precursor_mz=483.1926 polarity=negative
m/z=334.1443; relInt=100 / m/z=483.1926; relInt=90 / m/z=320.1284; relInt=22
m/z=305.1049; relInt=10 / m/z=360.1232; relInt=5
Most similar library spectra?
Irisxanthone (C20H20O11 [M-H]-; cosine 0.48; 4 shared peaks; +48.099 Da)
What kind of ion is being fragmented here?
[M-H]-
Determine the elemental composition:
C29H28N2O5
Annotate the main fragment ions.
360.1232 C22H18NO4-; 334.1443 C21H20NO3-; 320.1284 C20H18NO3-; 305.1049 C19H15NO3-
Which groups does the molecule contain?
amide, ketone, methoxy, benzene ring, pyridine
Deduced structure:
CCOc1ccc2c(c1)c(=O)c(C(=O)c1ccc(CC)cc1)cn2CC(=O)Nc1ccccc1OC
Which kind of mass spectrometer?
Orbitrap ID-X
Energy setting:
NCE 20%
